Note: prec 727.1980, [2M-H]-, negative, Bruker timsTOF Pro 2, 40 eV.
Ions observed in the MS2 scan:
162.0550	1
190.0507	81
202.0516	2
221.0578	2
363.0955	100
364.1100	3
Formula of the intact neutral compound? C18H15F3N2O3
Annotated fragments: 190.0507 C10H8NO3-
Compound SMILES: O=C(Nc1ccc(O)cc1)C1CC(=O)N(c2cccc(C(F)(F)F)c2)C1
